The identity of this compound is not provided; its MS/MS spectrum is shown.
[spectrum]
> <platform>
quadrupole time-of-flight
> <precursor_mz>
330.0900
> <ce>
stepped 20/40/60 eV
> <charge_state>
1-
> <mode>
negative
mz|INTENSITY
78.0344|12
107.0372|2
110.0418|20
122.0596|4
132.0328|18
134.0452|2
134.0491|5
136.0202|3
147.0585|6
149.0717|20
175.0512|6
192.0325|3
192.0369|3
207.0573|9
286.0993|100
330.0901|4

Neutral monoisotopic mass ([M-H]-): 330.0900 + 1.0073 = 331.0973 Da
Of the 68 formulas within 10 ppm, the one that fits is C16H14FN3O4 (+1.3 ppm, RDBE 11).
Here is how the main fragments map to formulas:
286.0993 C15H13FN3O2-, loss of carbon dioxide (CO2)
207.0573 C10H8FN2O2-, loss of C6H5NO2
175.0512 C9H7N2O2-, loss of C7H6FNO2
149.0717 C8H9N2O-, loss of C8H4FNO3
134.0491 C7H6N2O-, loss of C9H7FNO3
132.0328 C7H4N2O-, loss of C9H9FNO3
122.0596 C7H8NO-, loss of C9H5FN2O3
110.0418 C6H5FN-, loss of C10H8N2O4
78.0344 C5H4N-, loss of C11H9FN2O4
Formula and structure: C16H14FN3O4; C(=O)(CN(C)C(=O)c1ccc(C(=O)O)nc1)Nc1cccc(F)c1
